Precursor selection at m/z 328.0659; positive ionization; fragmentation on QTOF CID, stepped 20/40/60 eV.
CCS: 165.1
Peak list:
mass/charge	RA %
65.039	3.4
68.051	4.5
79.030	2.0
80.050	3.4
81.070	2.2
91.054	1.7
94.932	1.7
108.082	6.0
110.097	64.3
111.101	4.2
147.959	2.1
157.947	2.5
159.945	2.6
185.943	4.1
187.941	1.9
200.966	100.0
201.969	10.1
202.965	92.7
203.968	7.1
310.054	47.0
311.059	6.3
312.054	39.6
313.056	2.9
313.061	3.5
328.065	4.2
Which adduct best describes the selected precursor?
[M+H]+
What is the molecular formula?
C13H18BrN3O2
Output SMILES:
C1(O)(C2CC2)CCN(C(=O)c2[nH]nc(CC)c2Br)C1
